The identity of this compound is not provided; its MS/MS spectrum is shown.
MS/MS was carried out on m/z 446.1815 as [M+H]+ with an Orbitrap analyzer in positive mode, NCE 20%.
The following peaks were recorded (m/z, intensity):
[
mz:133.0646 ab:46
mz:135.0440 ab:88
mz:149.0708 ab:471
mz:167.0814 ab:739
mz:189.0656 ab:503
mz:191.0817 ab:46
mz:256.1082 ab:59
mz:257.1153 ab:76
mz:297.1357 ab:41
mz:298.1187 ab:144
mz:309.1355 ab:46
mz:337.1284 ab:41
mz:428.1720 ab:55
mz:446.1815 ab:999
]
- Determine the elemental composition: C24H23N5O4
- Any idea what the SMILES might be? COc1ccc(-c2nnc(COc3ccc(NC(=O)c4n[nH]c5c4CCCC5)cc3)o2)cc1
- Proper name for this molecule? N-(4-{[5-(4-methoxyphenyl)-1,3,4-oxadiazol-2-yl]methoxy}phenyl)-4,5,6,7-tetrahydro-1H-indazole-3-carboxamide
